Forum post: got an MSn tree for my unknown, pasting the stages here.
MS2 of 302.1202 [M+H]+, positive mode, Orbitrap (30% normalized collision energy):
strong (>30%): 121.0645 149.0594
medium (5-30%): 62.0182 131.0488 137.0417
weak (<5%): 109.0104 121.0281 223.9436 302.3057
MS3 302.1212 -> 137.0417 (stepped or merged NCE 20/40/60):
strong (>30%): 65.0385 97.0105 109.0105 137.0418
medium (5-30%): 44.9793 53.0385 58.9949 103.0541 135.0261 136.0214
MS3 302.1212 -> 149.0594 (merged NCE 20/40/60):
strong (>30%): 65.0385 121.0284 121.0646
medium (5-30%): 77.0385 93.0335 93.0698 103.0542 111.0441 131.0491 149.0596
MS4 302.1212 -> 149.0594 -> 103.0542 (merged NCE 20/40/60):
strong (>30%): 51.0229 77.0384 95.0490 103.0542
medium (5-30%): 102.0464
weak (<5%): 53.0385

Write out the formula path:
C17H20NO2S+ -(C9H11NO2)-> C8H9S+
C17H20NO2S+ -(C8H11NS)-> C9H9O2+ -(CH2O2)-> C8H7+
{"formula": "C17H19NO2S", "smiles": "CCOc1ccccc1C(=O)NCC1(c2cccs2)CC1"}
